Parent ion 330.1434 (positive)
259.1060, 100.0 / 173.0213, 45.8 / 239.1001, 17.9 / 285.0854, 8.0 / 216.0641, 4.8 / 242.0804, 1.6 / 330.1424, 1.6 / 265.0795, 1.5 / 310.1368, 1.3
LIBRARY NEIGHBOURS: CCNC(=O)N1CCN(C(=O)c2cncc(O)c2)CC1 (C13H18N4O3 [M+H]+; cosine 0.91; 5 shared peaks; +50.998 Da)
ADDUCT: [M+H]+
FORMULA: C15H18F3N3O2
PRECURSOR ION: C15H19F3N3O2+
NEUTRAL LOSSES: C2H7N (dimethylamine or ethylamine) to 285.0854
SMILES: CCNC(=O)N1CCN(C(=O)c2ccccc2C(F)(F)F)CC1
INSTRUMENT: Bruker timsTOF Pro 2
COLLISION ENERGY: 20 eV
